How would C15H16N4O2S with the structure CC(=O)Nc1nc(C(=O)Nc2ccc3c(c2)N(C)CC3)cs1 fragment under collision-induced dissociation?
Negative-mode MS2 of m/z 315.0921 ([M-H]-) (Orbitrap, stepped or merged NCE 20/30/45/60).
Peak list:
strong (>30%): 57.975 141.012 [C5H5N2OS-] 315.092 [C15H15N4O2S-]
weak (<5%): 40.019 [C2H2N-] 65.014 83.025 107.025 273.081 [C13H13N4OS-]
